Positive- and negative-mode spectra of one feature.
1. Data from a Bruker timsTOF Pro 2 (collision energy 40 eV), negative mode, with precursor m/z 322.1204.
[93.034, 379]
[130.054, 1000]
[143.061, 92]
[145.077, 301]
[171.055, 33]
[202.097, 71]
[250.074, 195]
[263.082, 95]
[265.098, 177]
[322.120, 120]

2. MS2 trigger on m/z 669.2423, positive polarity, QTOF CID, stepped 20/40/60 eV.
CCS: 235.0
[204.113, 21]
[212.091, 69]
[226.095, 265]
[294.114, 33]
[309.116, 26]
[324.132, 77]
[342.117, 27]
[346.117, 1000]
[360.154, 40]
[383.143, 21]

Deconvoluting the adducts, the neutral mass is 323.1277 from 322.1204 as [M-H]-; 323.1265 from 669.2423 as [2M+Na]+.
formula: C18H17N3O3
fragments: from the [M-H]- precursor, 265.098 C16H13N2O2-; 250.074 C15H10N2O2-; 145.077 C9H9N2-; 130.054 C8H6N2-; 93.034 C6H5O-
smiles: c1cc(NC(=O)c2ccccc2O)cc2c1ccn2CC(=O)NC
name: 2-hydroxy-N-{1-[(methylcarbamoyl)methyl]-1H-indol-6-yl}benzamide
